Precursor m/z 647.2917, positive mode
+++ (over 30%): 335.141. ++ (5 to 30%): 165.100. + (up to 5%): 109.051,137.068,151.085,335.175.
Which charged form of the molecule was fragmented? [2M+Na]+. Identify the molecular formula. C15H24N2O3S. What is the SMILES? CCN(CC(=O)NC(C)C)S(=O)(=O)c1ccc(C)cc1C. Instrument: Bruker timsTOF Pro 2. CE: 60 eV. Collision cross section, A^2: 258.4.
